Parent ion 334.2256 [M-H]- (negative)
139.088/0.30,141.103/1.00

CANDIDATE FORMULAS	C14H30FN5O3 (-1.2 ppm), C17H29N5O2 (+2.2 ppm), C15H28F3N5 (+9.5 ppm); 11 CHNOPSFCl formulas within 10 ppm
FORMULA	C17H29N5O2
GROUPS	amide; urea; piperidine; pyrazole
SMILES	CC(=O)NC1CCCN(C(=O)NCC(C)Cn2nc(C)cc2C)C1
INSTRUMENT	Bruker timsTOF Pro 2
COLLISION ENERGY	40 eV
CCS	185.1
